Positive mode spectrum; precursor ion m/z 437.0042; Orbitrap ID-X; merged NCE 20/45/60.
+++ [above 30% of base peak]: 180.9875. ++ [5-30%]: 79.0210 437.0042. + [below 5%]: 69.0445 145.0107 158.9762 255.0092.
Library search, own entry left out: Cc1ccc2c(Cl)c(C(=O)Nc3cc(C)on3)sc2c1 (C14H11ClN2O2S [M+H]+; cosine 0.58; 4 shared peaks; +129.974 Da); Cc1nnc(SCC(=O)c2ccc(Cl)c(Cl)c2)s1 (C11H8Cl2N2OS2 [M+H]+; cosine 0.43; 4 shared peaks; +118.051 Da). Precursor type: [M+H]+. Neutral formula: C20H15Cl3N2OS. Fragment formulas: 180.9875 C9H6ClS+; 69.0445 C3H5N2+. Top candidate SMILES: Clc1ccc(C(Cn2ccnc2)OCc2csc3c(Cl)cccc23)c(Cl)c1. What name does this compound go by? Sertaconazole.
